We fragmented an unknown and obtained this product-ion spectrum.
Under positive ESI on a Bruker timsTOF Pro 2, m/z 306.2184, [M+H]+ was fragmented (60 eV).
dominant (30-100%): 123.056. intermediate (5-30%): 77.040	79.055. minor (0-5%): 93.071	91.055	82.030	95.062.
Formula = C17H27N3O2
Smiles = CCOC1CC(NC(=O)c2cnn(C)c2C)C12CCCCC2
